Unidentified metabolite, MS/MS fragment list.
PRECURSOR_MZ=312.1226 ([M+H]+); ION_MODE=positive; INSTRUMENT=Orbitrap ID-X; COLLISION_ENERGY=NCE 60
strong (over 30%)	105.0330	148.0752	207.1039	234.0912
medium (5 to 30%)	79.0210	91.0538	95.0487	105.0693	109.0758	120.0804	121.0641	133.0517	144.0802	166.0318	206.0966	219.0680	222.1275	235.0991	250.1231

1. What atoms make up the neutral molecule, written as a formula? C18H17NO4
2. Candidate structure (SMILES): COC(=O)C(O)(c1ccccc1)C1C(=O)N(C)c2ccccc21
3. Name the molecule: methyl hydroxy(1-methyl-2-oxo-2,3-dihydro-1H-indol-3-yl)phenylacetate
